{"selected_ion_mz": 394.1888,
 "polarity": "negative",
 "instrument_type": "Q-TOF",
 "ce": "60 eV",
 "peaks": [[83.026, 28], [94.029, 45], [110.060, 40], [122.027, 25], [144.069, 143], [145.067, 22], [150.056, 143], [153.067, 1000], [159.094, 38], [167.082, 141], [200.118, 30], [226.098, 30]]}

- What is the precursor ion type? [M-H]-
- Molecular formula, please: C21H25N5O3
- Substructures: amide, imide, urea, benzene ring, pyrazole
- Putative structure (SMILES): Cc1ccc(-n2nc(C)c(NC(=O)CN3C(=O)NC4(CCCC4)C3=O)c2C)cc1
